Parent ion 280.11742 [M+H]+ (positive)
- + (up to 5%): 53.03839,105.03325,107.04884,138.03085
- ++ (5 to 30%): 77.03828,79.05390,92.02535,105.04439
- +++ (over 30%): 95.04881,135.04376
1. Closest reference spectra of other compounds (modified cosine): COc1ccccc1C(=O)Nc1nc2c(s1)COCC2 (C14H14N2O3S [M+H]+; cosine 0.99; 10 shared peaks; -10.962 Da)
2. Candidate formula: C14H17NO5
3. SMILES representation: COc1ccccc1C(=O)N1CCOCC1CC(=O)O
4. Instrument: Orbitrap ID-X
5. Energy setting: NCE 60
